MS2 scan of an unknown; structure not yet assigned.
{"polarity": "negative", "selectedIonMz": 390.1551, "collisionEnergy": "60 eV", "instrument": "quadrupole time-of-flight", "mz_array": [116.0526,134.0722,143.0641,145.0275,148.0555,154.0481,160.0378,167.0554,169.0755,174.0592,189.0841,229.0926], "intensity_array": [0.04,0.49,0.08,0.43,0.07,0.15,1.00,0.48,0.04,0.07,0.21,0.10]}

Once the [M-H]- adduct is accounted for, M = 390.1551 + 1.0073 = 391.1624 Da.
Of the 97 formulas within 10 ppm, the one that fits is C19H20F3N5O (+1.0 ppm, RDBE 11).
Major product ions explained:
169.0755 C11H9N2-, loss of C8H10F3N3O
160.0378 C7H5F3N-, loss of C12H14N4O
148.0555 C9H7FN-, loss of C10H12F2N4O
145.0275 C7H4F3-, loss of C12H15N5O
134.0722 C7H8N3-, loss of C12H11F3N2O
What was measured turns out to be O=C(Nc1cnc(C2CC2)nc1)N1CCN(c2ccc(C(F)(F)F)cc2)CC1, i.e. C19H20F3N5O.
